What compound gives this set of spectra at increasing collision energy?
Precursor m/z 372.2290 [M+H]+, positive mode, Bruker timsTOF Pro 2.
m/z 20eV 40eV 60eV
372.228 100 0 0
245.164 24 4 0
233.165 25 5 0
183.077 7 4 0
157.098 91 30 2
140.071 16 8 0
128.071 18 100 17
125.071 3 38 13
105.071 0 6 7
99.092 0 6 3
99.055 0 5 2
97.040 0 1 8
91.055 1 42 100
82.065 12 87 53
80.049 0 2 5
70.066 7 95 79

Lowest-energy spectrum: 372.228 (C21H30N3O3+) on top. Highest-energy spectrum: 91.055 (C7H7+) on top.
FRAGMENTS	245.164 C15H21N2O+, 233.165 C14H21N2O+, 157.098 C7H13N2O2+, 140.071 C7H10NO2+, 128.071 C6H10NO2+, 125.071 C6H9N2O+, 91.055 C7H7+, 82.065 C5H8N+
FORMULA	C21H29N3O3
SMILES	O=C1COC2(CCN(C(=O)NCC3(Cc4ccccc4)CCCC3)CC2)N1
